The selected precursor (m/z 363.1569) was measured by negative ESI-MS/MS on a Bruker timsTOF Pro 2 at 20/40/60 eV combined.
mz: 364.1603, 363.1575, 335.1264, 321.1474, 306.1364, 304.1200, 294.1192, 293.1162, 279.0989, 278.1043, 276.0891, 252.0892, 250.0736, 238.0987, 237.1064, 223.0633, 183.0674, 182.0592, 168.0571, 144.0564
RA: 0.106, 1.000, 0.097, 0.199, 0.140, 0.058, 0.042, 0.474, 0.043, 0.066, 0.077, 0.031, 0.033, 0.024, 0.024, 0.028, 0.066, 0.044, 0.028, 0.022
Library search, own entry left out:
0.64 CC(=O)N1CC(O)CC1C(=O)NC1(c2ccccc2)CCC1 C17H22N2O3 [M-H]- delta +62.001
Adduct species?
[M-H]-
Which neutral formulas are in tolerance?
C19H20N6O2 (-1.6 ppm), C16H21FN6O3 (-4.8 ppm), C17H19F3N6 (+5.1 ppm); 77 CHNOPSFCl formulas within 10 ppm
Formula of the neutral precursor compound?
C19H20N6O2
Which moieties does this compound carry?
amide, benzene ring, pyrrolidine
Which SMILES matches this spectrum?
Cc1nnc(C23CCC2CCN3C(=O)Cc2ccc(-n3cnnc3)cc2)o1
